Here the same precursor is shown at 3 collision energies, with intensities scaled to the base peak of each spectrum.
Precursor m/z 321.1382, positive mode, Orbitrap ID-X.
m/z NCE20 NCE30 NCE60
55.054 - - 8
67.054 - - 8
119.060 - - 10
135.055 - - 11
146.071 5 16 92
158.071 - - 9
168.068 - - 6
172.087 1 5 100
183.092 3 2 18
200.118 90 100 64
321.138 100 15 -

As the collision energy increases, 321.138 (C15H21N4O2S+) gives way to 172.087 (C10H10N3+) as the dominant ion.
Q: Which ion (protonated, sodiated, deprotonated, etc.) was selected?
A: [M+H]+
Q: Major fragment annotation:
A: 200.118 C12H14N3+; 183.092 C12H11N2+; 172.087 C10H10N3+; 146.071 C8H8N3+; 119.060 C7H7N2+
Q: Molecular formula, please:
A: C15H20N4O2S
Q: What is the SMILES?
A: C(#N)c1ccc(C)nc1N1CCCC(NS(=O)(=O)C2CC2)C1
